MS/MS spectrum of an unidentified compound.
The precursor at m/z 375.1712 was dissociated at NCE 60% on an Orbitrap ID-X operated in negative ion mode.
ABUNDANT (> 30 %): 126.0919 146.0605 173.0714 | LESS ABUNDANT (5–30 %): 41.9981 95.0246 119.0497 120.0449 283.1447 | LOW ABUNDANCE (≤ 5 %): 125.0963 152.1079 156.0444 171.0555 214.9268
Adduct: [M-H]-
Neutral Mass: 376.1798
Precursor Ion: C20H24FN2O4-
Formula: C20H25FN2O4
Smiles: O=C(O)c1ccc(C(=O)N2CCC(NC(=O)C3CCCCC3)CC2)c(F)c1
